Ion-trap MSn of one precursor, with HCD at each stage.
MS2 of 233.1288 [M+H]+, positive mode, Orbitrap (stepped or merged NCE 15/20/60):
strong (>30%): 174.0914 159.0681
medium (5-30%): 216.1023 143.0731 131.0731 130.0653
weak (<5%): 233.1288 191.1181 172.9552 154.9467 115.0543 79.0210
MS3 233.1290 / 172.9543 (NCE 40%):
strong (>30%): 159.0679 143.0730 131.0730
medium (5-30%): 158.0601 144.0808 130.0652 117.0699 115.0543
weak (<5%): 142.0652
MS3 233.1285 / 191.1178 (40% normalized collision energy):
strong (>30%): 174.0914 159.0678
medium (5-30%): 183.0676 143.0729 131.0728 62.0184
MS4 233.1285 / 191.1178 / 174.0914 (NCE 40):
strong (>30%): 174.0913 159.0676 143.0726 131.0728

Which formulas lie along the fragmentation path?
C13H17N2O2+, minus C2H2O gives C11H15N2O+, minus H3N gives C11H12NO+
Formula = C13H16N2O2
Np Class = Alkaloids > Tryptophan alkaloids
Smiles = c12cc(OC)ccc1[nH]cc2CCNC(C)=O
Name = Melatonin
Reported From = Homo sapiens, Trigonella foenum-graecum, Solanum lycopersicum, Piper nigrum and others
